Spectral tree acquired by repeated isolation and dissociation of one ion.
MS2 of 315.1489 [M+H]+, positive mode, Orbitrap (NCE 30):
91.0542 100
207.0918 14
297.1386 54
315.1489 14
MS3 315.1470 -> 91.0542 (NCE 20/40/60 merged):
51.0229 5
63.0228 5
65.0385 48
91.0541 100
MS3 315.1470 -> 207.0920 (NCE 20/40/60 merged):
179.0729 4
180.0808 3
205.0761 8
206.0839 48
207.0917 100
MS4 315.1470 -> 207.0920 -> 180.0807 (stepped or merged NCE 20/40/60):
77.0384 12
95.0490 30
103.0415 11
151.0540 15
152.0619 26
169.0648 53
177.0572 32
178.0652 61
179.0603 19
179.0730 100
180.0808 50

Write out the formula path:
C21H19N2O+ -(C14H12N2O)-> C7H7+
C21H19N2O+ -(C7H8O)-> C14H11N2+ -(CHN)-> C13H10N+
Which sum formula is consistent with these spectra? C21H18N2O. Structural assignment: OC(c1ccccc1)c1nc2ccccc2n1Cc1ccccc1.
